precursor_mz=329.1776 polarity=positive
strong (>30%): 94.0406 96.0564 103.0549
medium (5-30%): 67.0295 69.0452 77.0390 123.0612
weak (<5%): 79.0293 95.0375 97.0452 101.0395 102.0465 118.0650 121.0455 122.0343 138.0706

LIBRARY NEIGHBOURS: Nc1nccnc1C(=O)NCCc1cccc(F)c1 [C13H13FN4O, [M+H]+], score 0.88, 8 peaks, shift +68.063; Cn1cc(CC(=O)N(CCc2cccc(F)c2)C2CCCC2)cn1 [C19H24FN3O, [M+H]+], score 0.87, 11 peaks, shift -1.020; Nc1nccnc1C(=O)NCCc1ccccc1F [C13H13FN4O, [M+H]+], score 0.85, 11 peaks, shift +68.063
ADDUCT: [M+H]+
CANDIDATE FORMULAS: C18H21FN4O (+1.2 ppm), C14H26F2O6 (+1.8 ppm), C20H24O4 (+8.7 ppm), C18H26F2OS (+9.4 ppm); 41 CHNOPSFCl formulas within 10 ppm
FORMULA: C18H21FN4O
PRECURSOR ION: C18H22FN4O+
RDBE: 10
SMILES: Nc1nccnc1C(=O)N(CCc1cccc(F)c1)C1CCCC1
INSTRUMENT: Bruker timsTOF Pro 2
COLLISION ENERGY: 60 eV
CCS: 172.6
